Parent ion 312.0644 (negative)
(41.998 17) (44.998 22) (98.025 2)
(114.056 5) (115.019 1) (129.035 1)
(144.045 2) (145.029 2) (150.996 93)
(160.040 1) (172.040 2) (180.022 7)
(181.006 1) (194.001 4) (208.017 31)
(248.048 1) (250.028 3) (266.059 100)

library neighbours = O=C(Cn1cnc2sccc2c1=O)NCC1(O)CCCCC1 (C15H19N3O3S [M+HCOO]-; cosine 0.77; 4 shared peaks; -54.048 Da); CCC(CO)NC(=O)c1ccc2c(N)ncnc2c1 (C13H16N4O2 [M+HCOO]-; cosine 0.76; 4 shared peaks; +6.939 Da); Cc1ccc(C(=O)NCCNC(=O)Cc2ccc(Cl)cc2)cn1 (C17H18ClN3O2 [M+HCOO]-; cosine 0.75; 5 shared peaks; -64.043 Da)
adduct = [M+HCOO]-
formula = C13H14ClNO3
precursor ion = C14H15ClNO5-
fragments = 266.059 C13H13ClNO3-; 208.017 C10H7ClNO2-; 194.001 C9H5ClNO2-; 180.022 C9H7ClNO-; 150.996 C8H4ClO-; 114.056 C5H8NO2-; 41.998 CNO-
groups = amide, alcohol, benzene ring, furan, aryl chloride
smiles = CC(C)(O)CNC(=O)c1ccc(Cl)c2occc12
name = 7-chloro-N-(2-hydroxy-2-methylpropyl)-1-benzofuran-4-carboxamide
instrument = Orbitrap ID-X, MSn scans merged into one pseudo-MS2
collision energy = stepped or merged NCE 15/20/40/60
